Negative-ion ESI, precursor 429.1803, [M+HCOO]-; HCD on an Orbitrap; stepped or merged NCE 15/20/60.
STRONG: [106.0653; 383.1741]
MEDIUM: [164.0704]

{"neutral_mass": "384.1838", "candidate_formulas": "C14H26F2N4O6 (+0.1 ppm), C16H30ClFN2O5 (-1.6 ppm), C15H27F3N4O2S (+3.7 ppm), C25H24N2O2 (-4.4 ppm); 39 CHNOPSFCl formulas within 5 ppm", "formula": "C25H24N2O2", "neutral_losses": "CH2O2 (formic acid from the adduct) to 383.1741", "smiles": "Cc1ccc(OCC(=O)NCC(c2ccccc2)c2c[nH]c3ccccc23)cc1", "name": "N-[2-(1H-indol-3-yl)-2-phenylethyl]-2-(4-methylphenoxy)acetamide"}
